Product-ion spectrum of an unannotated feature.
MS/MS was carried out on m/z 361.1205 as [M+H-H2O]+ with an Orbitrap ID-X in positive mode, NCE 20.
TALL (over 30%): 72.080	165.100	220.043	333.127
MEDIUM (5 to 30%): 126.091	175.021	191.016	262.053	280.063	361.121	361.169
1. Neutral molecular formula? C18H22N2O5S
2. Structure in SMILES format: CC(C)(CNC(=O)CCNS(=O)(=O)c1ccc2ccccc2c1)C(=O)O
